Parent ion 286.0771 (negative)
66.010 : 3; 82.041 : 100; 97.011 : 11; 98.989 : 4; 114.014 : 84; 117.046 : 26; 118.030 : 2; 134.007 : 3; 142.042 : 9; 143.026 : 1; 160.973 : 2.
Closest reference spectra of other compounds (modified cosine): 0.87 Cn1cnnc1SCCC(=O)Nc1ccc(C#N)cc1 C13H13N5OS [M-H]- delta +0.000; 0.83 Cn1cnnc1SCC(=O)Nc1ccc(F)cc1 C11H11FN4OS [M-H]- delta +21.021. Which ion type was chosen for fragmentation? [M-H]-. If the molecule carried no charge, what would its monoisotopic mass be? 287.0841. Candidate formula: C13H13N5OS. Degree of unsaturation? 10. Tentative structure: c1(NC(=O)C(C)Sc2nncn2C)ccc(C#N)cc1. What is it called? N-(4-cyanophenyl)-2-[(4-methyl-4H-1,2,4-triazol-3-yl)sulfanyl]propanamide. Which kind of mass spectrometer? Bruker timsTOF Pro 2. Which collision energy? 60 eV. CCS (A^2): 175.9.
